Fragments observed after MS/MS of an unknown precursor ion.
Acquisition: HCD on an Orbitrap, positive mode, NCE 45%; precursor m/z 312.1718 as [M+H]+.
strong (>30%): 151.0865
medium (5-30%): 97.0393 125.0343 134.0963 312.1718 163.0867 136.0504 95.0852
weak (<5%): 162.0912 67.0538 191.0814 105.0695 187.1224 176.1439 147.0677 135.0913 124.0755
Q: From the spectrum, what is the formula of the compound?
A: C18H21N3O2
Q: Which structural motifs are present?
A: amide; benzene ring; pyrimidine
Q: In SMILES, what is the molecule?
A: Cc1cccc(NC(=O)Cn2cnc3c(c2=O)CCCC3)c1C
